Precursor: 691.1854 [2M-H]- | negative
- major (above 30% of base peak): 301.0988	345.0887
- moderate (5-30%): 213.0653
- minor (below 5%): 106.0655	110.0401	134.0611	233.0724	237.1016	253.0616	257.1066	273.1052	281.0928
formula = C17H15FN2O5
smiles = O=C(O)c1ccc(C(=O)NC2CCCN(c3ccccc3F)C2=O)o1
instrument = Bruker timsTOF Pro 2
collision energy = 20/40/60 eV combined
ccs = 258.0
